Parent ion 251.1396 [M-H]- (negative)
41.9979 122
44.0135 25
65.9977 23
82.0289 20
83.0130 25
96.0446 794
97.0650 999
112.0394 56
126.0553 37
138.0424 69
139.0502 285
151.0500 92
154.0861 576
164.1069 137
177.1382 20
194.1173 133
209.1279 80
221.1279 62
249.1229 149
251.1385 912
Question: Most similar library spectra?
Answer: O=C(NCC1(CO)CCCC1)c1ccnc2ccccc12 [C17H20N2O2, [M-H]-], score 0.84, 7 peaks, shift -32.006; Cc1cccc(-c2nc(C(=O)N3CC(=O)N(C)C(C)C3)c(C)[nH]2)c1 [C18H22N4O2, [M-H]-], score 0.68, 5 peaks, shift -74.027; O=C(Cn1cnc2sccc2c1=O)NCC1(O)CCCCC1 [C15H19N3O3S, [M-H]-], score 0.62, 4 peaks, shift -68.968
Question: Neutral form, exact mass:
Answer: 252.1474
Question: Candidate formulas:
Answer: C11H22F2N2S (-1.2 ppm), C7H21N6O2P (+2.0 ppm), C13H20N2O3 (-2.0 ppm), C13H23ClF2 (+4.9 ppm); 5 CHNOPSFCl formulas within 5 ppm
Question: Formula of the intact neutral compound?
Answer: C13H20N2O3
Question: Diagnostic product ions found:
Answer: 41.9979 = cyanate
Question: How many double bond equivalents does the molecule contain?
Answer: 5
Question: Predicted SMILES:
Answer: Cc1noc(C)c1C(=O)NCC1(CO)CCCC1
Question: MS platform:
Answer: Orbitrap ID-X
Question: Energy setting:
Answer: 30% (normalized)
